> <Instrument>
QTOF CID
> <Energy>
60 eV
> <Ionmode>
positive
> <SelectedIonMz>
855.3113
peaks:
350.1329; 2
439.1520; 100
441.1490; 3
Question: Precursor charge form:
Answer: [2M+Na]+
Question: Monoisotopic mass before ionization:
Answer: 416.1615
Question: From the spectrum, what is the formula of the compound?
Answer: C21H25ClN4O3
